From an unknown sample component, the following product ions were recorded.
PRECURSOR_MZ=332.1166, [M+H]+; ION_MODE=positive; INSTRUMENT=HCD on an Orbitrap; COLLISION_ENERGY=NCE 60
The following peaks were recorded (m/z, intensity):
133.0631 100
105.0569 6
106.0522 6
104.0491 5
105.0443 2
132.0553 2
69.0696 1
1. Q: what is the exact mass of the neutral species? 331.1103
2. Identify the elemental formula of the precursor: C15H18N5O2S+
3. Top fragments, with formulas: 133.0631 C7H7N3+; 106.0522 C6H6N2+; 105.0569 C7H7N+
4. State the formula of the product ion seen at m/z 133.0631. C7H7N3+
5. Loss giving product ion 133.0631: C8H11N2O2S
6. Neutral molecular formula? C15H17N5O2S
7. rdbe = 10
8. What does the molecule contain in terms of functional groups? aniline nitrogen, sulfonamide, benzene ring, pyrazole
9. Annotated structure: O=S(=O)(Nc1cccc2cn[nH]c12)c1ccnn1CC1CCC1
